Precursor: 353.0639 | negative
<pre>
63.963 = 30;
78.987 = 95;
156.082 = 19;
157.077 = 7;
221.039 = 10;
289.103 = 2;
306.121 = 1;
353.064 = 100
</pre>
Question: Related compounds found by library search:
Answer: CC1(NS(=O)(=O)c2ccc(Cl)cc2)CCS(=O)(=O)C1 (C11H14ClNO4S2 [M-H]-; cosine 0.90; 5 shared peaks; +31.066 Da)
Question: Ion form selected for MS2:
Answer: [M-H]-
Question: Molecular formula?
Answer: C15H18N2O4S2
Question: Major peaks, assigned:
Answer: 221.039 C10H9N2O2S-; 78.987 CH3O2S-; 63.963 O2S-
Question: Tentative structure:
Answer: Cc1cnc2c(S(=O)(=O)NC3(C)CCS(=O)(=O)C3)cccc2c1
Question: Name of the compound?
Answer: 3-methyl-N-(3-methyl-1,1-dioxo-1lambda6-thiolan-3-yl)quinoline-8-sulfonamide
Question: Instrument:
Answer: Bruker timsTOF Pro 2
Question: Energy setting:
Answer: 20/40/60 eV combined
Question: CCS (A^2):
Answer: 178.3
